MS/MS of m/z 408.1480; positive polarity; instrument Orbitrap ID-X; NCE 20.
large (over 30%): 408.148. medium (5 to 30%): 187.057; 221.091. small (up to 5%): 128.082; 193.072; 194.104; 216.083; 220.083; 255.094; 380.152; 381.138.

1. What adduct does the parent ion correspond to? [M+H]+
2. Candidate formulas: C18H19F2N5O4 (+0.5 ppm), C15H32Cl2NO5P (+3.0 ppm), C21H26FNO2S2 (+4.5 ppm); 72 CHNOPSFCl formulas within 5 ppm
3. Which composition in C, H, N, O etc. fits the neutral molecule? C18H19F2N5O4
4. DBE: 11
5. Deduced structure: COc1cc(OC)c(F)c(COc2cnc(Nc3cnn(CCO)c3)nc2)c1F
